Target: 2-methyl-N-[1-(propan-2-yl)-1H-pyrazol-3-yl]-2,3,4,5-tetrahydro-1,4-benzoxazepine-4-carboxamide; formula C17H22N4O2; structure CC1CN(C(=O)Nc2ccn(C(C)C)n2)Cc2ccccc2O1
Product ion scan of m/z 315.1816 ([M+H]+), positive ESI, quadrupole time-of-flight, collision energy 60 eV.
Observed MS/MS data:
110.0354 1.000 <C4H4N3O+>
107.0497 0.195 <C7H7O+>
82.0408 0.189 <C3H4N3+>
77.0394 0.129 <C6H5+>
84.0561 0.071 <C3H6N3+>
79.0550 0.067 <C6H7+>
91.0549 0.047 <C7H7+>
119.0861 0.044 <C9H11+>
Collision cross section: 176.5
